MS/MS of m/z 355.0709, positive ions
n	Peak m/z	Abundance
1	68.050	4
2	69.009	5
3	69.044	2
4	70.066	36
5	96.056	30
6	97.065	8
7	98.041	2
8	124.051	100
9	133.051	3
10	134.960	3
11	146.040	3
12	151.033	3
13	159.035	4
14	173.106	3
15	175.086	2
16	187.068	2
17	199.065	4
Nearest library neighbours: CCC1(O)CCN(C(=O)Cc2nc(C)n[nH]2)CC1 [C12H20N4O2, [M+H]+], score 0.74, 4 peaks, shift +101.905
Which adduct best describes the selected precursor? [M+H]+
What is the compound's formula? C15H16Cl2N4O2
Functional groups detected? urea; benzene ring; pyrrolidine; pyrazole; aryl chloride
Proposed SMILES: Cn1ccc(NC(=O)N2CCC(Oc3ccc(Cl)c(Cl)c3)C2)n1
Which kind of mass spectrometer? Bruker timsTOF Pro 2
Energy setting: 60 eV
Collision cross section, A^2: 186.2
